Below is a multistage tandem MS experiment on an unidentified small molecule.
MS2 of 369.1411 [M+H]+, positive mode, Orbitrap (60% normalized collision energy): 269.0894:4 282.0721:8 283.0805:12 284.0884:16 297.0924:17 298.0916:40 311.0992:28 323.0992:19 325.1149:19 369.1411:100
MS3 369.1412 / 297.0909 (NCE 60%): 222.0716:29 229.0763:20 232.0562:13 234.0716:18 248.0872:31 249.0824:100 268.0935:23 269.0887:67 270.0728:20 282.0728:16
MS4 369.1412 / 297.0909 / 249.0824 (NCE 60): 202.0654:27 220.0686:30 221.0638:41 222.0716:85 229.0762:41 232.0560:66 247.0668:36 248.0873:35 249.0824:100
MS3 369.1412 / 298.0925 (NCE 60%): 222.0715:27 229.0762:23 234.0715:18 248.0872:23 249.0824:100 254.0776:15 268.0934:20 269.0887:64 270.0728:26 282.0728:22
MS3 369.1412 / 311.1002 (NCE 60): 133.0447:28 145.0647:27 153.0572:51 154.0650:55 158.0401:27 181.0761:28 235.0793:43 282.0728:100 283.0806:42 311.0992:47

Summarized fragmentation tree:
C21H19F2N2O2+, minus C4H7O gives C17H12F2N2O+
C21H19F2N2O2+, minus C3H6O gives C18H13F2N2O+
formula	C21H18F2N2O2
smiles	Oc1c(F)cc(-c2cnccc2-c2ccc(N3CCOCC3)cc2)cc1F
